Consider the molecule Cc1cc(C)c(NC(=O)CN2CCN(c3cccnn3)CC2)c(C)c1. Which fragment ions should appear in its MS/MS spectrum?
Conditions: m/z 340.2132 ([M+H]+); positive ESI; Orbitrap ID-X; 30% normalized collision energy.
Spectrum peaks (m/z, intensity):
S 30-100%:
122.0710	177.1136
M 5-30%:
148.0868	82.0649
W 0-5%:
340.2137	151.0978	96.0553
